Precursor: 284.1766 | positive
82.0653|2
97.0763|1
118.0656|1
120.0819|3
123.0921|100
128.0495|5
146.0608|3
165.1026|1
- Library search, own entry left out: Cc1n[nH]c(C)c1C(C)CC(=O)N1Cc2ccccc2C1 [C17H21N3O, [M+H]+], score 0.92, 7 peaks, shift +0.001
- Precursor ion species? [M+H]+
- Formula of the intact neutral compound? C17H21N3O
- Looking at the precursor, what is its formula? C17H22N3O+
- Annotated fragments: 128.0495 C9H6N+, 123.0921 C7H11N2+
- Give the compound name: 1-(2,3-dihydro-1H-indol-1-yl)-3-(3,5-dimethyl-1H-pyrazol-4-yl)butan-1-one
- Tentative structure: Cc1n[nH]c(C)c1C(C)CC(=O)N1CCc2ccccc21
- MS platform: Bruker timsTOF Pro 2
- Energy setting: 40 eV
- Collision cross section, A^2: 173.6
